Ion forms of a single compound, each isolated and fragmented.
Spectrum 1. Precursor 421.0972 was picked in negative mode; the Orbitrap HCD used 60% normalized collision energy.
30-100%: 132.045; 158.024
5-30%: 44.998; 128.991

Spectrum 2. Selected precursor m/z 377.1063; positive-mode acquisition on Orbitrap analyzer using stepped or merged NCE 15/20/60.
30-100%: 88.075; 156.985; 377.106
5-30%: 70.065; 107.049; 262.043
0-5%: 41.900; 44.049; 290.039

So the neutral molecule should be 376.0990 from 421.0972 as [M+HCOO]-, 376.0990 from 377.1063 as [M+H]+.
1. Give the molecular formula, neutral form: C19H18ClFN2O3
2. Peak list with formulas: from the [M+H]+ precursor, 262.043 C14H10ClFNO+; 156.985 C7H3ClFO+; 88.075 C4H10NO+; 70.065 C4H8N+
3. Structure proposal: O=C(Nc1ccc(CC(=O)N2CCOCC2)cc1)c1ccc(F)cc1Cl
